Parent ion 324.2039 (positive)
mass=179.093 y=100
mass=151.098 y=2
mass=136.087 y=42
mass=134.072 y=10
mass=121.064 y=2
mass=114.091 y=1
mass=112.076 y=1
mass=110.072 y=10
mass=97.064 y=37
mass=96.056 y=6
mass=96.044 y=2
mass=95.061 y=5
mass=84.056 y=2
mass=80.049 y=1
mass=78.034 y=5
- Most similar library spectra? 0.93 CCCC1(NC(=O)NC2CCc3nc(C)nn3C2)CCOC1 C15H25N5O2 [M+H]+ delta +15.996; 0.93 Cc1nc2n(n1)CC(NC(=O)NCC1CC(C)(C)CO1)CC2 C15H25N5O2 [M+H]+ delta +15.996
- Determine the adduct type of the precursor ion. [M+H]+
- Formulas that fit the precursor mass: C13H30N3O4P (-2.4 ppm), C15H25N5O3 (+2.7 ppm), C10H26ClN9O (+5.4 ppm), C12H29N5O3S (-7.7 ppm), C15H28ClF2N3 (+8.2 ppm); 15 CHNOPSFCl formulas within 10 ppm
- Which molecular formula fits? C15H25N5O3
- Write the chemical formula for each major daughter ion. 179.093 C8H11N4O+, 136.087 C7H10N3+, 134.072 C7H8N3+, 110.072 C5H8N3+, 97.064 C6H9O+, 96.056 C4H6N3+, 95.061 C5H7N2+, 78.034 C5H4N+
- Write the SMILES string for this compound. COCC1(C)CN(C(=O)NC2CCc3nc(C)nn3C2)CCO1
- Instrument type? Bruker timsTOF Pro 2
- Which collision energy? 60 eV
- Collision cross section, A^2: 177.7
